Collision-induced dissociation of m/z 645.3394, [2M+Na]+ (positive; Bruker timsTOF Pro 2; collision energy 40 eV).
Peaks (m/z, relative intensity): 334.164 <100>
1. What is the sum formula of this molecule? C17H21N5O
